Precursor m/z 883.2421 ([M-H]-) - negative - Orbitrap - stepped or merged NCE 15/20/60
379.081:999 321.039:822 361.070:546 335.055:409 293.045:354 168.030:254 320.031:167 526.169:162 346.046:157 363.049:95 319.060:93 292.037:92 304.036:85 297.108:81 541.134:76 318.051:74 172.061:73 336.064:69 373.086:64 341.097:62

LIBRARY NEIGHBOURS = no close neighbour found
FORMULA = C41H44N2O20
GROUPS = ketone, phenol, alcohol, methoxy, nitro, carbamate, glycoside
SMILES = COc1cccc2c1C(=O)c1c(O)c3c(c(O)c1C2=O)CC(O)(C(C)=O)CC3OC1CC(NC(=O)OCc2ccc(OC3OC(CO)C(O)C(O)C3O)c([N+](=O)[O-])c2)C(O)C(C)O1
NAME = Daun02
